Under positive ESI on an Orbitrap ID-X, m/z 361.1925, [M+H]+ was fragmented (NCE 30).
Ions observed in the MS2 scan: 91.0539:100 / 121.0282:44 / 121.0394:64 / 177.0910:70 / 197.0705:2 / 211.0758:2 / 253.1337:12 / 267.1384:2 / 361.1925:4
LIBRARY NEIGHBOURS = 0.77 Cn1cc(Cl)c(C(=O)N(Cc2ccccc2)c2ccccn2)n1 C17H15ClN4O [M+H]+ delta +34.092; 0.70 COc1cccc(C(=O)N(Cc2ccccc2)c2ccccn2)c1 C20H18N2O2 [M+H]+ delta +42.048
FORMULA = C23H24N2O2
PRECURSOR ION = C23H25N2O2+
DIAGNOSTIC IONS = 91.0539 = benzyl/tropylium
SMILES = CC(C)COc1ccc(C(=O)N(Cc2ccccc2)c2ccccn2)cc1
